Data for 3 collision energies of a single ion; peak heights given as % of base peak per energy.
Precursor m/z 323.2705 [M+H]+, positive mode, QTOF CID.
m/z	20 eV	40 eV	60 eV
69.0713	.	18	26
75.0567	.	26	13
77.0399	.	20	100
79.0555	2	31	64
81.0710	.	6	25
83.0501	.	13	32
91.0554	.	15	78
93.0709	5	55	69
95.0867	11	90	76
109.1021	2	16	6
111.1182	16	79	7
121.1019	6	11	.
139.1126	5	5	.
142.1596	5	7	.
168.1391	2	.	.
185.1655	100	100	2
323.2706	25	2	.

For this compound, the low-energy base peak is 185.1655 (C10H21N2O+) and the high-energy base peak is 77.0399 (C6H5+).
- Identify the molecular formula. C19H34N2O2
- Translate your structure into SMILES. CCC1CCC(N(C)C(=O)NC(C2CCOCC2)C2CC2)CC1
- Library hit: 1-[cyclopropyl(oxan-4-yl)methyl]-3-(4-ethylcyclohexyl)-3-methylurea
